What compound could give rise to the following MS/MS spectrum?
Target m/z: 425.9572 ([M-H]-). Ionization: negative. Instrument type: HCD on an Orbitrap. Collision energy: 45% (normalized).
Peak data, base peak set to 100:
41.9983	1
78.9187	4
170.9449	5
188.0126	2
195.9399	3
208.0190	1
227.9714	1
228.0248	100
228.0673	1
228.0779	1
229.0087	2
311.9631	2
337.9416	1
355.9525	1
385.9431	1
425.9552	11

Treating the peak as [M-H]- leaves a neutral of 425.9572 + 1.0073 = 426.9645 Da.
The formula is C15H8BrF6NO2 (+0.5 ppm, RDBE 9).
Candidate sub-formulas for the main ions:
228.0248 C8H4F6N-, loss of C7H3BrO2
195.9399 C7H3BrNO-, loss of C8H4F6O
170.9449 C6H4BrO-, loss of C9H3F6NO
78.9187 Br-, loss of C15H7F6NO2; bromide
Substructures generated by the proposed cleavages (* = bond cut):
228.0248 *Nc1cc(C(F)(F)F)ccc1C(F)(F)F
195.9399 *NC(=O)c1cc(Br)ccc1*
170.9449 *c1cc(Br)ccc1O
Spectrum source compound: FC(F)(F)c1ccc(C(F)(F)F)cc1NC(=O)c1cc(Br)ccc1O, C15H8BrF6NO2.
